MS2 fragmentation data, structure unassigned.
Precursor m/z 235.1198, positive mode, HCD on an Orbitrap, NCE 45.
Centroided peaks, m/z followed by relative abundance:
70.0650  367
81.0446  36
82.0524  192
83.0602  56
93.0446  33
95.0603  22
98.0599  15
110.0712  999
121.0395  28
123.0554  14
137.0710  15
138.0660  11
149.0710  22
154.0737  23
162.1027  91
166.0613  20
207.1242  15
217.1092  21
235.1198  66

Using [M+H]+, the arithmetic 235.1198 - 1.0073 gives 234.1125 Da for M.
Got 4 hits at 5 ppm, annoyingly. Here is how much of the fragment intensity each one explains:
C8H15FN4O3 -1.3 ppm, 87%
C9H19N2O3P -3.4 ppm, 37%
C11H14N4O2 +3.6 ppm, 100%
C10H19ClN2O2 -4.2 ppm, 32%
Alternative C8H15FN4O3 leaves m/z 162.1027 unexplained; C11H14N4O2 annotates it as C9H12N3+.
Best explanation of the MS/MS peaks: C11H14N4O2 (+3.6 ppm, RDBE 7).
Product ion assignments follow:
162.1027 C9H12N3+, loss of C2H3NO2
110.0712 C5H8N3+, loss of C6H7NO2; histidine immonium
83.0602 C4H7N2+, loss of C7H8N2O2
82.0524 C4H6N2+, loss of C7H9N2O2
70.0650 C4H8N+, loss of C7H7N3O2; pyrrolinium (proline/pyrrolidine immonium)
Fragment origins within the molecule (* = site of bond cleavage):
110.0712 *NC(*)Cc1cnc[nH]1
83.0602 *Cc1cnc[nH]1
82.0524 *Cc1cnc[nH]1
70.0650 *C1CCCN1*
Conclusion: Cyclo(his-pro), C11H14N4O2, O=C1NC(Cc2cnc[nH]2)C(=O)N2CCCC12.
Assigned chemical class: Carboxylic acids and derivatives / Amino acids, peptides, and analogues
